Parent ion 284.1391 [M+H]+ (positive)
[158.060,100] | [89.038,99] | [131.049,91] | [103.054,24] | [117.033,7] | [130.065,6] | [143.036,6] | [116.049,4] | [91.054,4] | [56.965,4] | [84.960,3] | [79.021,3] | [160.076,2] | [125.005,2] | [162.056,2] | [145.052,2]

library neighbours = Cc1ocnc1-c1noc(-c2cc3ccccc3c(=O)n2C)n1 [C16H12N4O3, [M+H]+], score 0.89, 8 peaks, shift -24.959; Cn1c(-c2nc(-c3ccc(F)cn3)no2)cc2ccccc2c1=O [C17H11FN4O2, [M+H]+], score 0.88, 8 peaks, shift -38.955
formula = C16H17N3O2
fragments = 158.060 C10H8NO+; 143.036 C9H5NO+; 130.065 C9H8N+; 116.049 C8H6N+
groups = benzene ring; pyridine
smiles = CC(C)Cc1noc(-c2cc3ccccc3c(=O)n2C)n1
instrument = Orbitrap ID-X
collision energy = NCE 60%
